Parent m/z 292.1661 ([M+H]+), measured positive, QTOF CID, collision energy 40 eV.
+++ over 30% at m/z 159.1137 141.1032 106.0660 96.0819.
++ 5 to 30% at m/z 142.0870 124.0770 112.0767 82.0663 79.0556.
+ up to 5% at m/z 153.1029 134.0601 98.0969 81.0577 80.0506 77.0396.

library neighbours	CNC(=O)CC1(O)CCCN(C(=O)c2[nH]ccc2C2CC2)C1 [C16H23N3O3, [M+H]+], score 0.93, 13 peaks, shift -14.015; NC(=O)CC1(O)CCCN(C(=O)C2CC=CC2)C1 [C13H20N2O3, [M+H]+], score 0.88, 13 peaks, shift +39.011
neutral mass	291.1583
candidate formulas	C8H21N9OS (-0.5 ppm), C15H21N3O3 (+1.8 ppm), C12H22FN3O4 (-2.1 ppm), C13H18FN7 (-6.7 ppm), C12H25N3O3S (-9.8 ppm); 14 CHNOPSFCl formulas within 10 ppm
formula	C15H21N3O3
precursor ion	C15H22N3O3+
fragments	159.1137 C7H15N2O2+; 141.1032 C7H13N2O+; 96.0819 C6H10N+
smiles	NC(=O)CC1(O)CCCN(C(=O)c2[nH]ccc2C2CC2)C1
